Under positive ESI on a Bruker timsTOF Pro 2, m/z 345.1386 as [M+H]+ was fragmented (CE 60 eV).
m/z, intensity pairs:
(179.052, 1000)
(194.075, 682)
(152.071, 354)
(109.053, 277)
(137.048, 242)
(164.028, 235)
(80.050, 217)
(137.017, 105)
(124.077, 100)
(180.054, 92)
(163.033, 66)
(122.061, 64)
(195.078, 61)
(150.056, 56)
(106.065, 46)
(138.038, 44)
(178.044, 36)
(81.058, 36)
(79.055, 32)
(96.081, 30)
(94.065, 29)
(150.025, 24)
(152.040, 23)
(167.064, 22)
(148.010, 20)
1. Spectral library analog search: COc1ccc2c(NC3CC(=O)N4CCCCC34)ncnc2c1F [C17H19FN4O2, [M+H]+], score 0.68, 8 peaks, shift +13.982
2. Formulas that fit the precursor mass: C25H16N2 (-0.1 ppm), C17H20N4O2S (+1.8 ppm), C13H25FO7S (+2.4 ppm), C14H30ClO3PS (-8.3 ppm), C13H24Cl2F2N4 (-9.5 ppm); 72 CHNOPSFCl formulas within 10 ppm
3. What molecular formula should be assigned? C17H20N4O2S
4. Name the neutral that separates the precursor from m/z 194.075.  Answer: C8H9NO2
5. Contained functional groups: methoxy, pyridine, thiophene, pyrimidine
6. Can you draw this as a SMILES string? CCc1cc2c(N(C)Cc3c[nH]c(C)c(OC)c3=O)ncnc2s1
